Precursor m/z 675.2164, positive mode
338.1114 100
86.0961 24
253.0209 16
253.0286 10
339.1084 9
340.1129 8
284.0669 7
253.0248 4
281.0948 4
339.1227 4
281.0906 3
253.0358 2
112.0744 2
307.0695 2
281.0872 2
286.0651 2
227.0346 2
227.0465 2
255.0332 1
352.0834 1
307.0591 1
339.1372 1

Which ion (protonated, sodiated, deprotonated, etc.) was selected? [2M+H]+. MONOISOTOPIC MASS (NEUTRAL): 337.1060. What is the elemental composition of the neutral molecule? C16H17F2N3OS. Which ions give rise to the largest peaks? 284.0669 C12H12F2N3OS+; 86.0961 C5H12N+. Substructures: urea; benzene ring; thiazole; aryl fluoride. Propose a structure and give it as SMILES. CN(CC1CC1)C(=O)Nc1ncc(Cc2c(F)cccc2F)s1. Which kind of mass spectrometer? Bruker timsTOF Pro 2. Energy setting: 40 eV. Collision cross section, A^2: 246.5.
